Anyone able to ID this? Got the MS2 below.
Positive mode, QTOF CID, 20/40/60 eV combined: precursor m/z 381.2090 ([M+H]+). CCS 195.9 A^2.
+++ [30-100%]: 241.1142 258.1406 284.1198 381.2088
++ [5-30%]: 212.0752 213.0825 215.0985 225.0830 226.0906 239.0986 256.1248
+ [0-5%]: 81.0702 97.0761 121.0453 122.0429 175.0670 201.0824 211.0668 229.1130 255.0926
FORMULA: C22H25FN4O
RDBE: 12
GROUPS: urea, benzene ring, piperidine, pyrimidine, aryl fluoride
NAME: N-(cyclohex-3-en-1-yl)-4-[4-(4-fluorophenyl)pyrimidin-2-yl]piperidine-1-carboxamide
SMILES: N1(C(=O)NC2CC=CCC2)CCC(c2nccc(-c3ccc(F)cc3)n2)CC1
